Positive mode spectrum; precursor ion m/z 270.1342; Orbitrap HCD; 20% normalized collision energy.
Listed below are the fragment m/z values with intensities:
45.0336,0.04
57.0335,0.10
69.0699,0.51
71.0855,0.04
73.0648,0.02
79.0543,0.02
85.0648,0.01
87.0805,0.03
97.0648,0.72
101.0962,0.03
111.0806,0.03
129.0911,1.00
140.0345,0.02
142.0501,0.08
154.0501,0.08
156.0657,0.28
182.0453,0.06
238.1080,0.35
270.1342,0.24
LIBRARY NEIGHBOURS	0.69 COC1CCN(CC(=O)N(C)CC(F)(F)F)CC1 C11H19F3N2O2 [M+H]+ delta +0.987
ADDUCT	[M+H]+
NEUTRAL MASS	269.1263
CANDIDATE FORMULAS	C9H15F4N5 (+2.1 ppm), C13H19NO5 (+2.2 ppm), C14H15N5O (-2.7 ppm), C11H21F2NO2S (+3.0 ppm); 7 CHNOPSFCl formulas within 5 ppm
FORMULA	C13H19NO5
CLASS	Organoheterocyclic compounds > Pyridines and derivatives > Hydropyridines
SMILES	COC(O)(CC(C)C)C1Oc2cc(C)[nH]c(=O)c2O1
